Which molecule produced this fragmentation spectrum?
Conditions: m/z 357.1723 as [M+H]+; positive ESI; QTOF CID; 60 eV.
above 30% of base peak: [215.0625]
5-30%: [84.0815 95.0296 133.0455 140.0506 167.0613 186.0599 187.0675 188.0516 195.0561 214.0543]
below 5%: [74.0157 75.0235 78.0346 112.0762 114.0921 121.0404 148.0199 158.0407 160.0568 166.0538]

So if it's [M+H]+, the molecule itself is 357.1723 - 1.0073 = 356.1650 Da.
Of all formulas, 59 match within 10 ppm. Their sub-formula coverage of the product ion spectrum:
C10H23F2N8O2P +0.2 ppm, 84%
C19H21FN4O2 +0.5 ppm, 97%
C9H19F3N10O2 +1.6 ppm, 84%
C14H24N6O3S +5.5 ppm, 79%
The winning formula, C19H21FN4O2, shows a +0.5 ppm deviation and RDBE 11.
Diagnostic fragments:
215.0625 C12H8FN2O+, loss of C7H14N2O
214.0543 C12H7FN2O+, loss of C7H15N2O
187.0675 C11H8FN2+, loss of C8H14N2O2
186.0599 C11H7FN2+, loss of C8H15N2O2
95.0296 C6H4F+, loss of C13H18N4O2
84.0815 C5H10N+, loss of C14H12FN3O2
For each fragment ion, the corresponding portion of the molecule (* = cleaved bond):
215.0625 *C(=O)c1cccnc1Nc1cccc(F)c1
214.0543 *C(=O)c1cccnc1Nc1cccc(F)c1
187.0675 *c1cccnc1Nc1cccc(F)c1
186.0599 *c1cccnc1Nc1cccc(F)c1
Our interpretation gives 1-{2-[(3-fluorophenyl)amino]pyridine-3-carbonyl}-N,3-dimethylpyrrolidine-3-carboxamide (C19H21FN4O2): Fc1cccc(Nc2ncccc2C(=O)N2CCC(C)(C(=O)NC)C2)c1
Isomers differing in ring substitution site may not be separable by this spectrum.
